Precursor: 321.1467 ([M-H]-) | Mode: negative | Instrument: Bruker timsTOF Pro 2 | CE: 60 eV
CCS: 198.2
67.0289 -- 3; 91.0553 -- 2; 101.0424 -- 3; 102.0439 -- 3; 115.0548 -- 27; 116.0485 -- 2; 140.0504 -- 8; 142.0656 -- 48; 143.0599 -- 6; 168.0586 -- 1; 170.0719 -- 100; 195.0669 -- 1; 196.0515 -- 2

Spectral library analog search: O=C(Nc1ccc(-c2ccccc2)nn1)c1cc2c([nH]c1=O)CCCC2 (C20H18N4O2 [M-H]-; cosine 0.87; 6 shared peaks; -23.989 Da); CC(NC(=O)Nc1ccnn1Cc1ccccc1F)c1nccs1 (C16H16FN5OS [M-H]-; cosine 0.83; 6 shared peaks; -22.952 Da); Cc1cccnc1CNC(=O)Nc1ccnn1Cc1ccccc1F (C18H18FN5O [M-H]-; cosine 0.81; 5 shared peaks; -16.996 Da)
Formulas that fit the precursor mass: C17H18N6O (-0.7 ppm), C16H22N2O5 (+3.4 ppm), C19H24F2S (-8.4 ppm), C21H22O3 (-9.1 ppm), C13H24ClFN4O2 (-10.0 ppm); 39 CHNOPSFCl formulas within 10 ppm
What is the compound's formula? C17H18N6O
Annotate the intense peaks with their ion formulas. 170.0719 C10H8N3-, 140.0504 C10H6N-
Best-matching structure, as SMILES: O=C(NCCCn1ccnc1)Nc1ccc(-c2ccccc2)nn1
